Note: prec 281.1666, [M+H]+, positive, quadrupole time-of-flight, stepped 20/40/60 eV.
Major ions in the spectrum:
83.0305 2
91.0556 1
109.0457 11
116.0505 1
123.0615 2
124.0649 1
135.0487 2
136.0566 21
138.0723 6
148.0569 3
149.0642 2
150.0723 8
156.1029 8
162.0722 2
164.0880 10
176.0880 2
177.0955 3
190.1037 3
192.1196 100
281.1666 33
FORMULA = C15H21FN2O2
SMILES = COCC(=O)NC1CCCN(c2cc(C)ccc2F)C1
NAME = N-[1-(2-fluoro-5-methylphenyl)piperidin-3-yl]-2-methoxyacetamide
